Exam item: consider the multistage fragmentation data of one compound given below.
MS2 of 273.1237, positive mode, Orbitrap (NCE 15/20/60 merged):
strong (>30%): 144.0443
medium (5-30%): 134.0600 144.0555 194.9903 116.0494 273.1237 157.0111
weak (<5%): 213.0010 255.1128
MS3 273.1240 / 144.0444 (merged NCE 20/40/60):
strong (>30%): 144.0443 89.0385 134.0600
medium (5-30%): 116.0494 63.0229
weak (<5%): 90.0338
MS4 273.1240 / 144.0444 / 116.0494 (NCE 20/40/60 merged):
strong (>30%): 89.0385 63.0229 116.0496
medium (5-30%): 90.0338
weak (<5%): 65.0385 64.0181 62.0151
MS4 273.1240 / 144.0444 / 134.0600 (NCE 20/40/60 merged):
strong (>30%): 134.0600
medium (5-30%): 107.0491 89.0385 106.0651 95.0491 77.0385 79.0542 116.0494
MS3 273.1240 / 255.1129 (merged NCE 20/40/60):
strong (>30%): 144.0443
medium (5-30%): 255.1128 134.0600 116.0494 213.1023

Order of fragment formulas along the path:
C15H17N2O3+, minus C6H11NO2 gives C9H6NO+, minus CO gives C8H6N+
C15H17N2O3+, minus H2O gives C15H15N2O2+
- Anyone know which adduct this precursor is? [M+H]+
- What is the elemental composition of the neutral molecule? C15H16N2O3
- Structure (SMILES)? O=C(O)CC1CCCN1C(=O)c1ccc2cc[nH]c2c1
